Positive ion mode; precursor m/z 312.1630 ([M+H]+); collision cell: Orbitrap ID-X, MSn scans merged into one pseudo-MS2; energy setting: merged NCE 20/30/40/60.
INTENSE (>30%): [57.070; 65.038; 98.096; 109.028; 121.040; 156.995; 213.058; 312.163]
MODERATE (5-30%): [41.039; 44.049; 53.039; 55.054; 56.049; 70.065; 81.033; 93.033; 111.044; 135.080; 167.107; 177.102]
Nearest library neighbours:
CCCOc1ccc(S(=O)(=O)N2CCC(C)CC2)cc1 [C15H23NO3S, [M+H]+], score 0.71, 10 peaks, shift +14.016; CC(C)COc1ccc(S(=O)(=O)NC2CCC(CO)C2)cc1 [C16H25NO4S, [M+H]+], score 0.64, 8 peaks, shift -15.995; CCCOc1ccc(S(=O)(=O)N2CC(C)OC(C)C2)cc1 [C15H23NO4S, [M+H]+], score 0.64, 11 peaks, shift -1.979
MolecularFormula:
C16H25NO3S
Which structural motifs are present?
sulfonamide; benzene ring
Give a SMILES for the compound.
C(CCC)Oc1ccc(S(=O)(=O)N2CCCCCC2)cc1
